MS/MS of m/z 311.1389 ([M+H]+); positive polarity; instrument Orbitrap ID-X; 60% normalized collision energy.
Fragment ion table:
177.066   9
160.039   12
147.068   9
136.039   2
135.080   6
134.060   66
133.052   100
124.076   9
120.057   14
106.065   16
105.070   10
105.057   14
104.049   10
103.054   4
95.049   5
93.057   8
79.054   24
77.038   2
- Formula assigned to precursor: C18H19N2O3+
- MS2 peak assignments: 134.060 C8H8NO+; 133.052 C8H7NO+; 120.057 C8H8O+; 106.065 C7H8N+; 79.054 C6H7+
- Precursor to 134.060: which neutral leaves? C10H11NO2
- what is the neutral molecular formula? C18H18N2O3
- DBE: 11
- Functional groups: amide; methoxy; benzene ring; pyridine; furan
- What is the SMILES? COc1ccc(CCNC(=O)c2cc3nc(C)ccc3o2)cc1
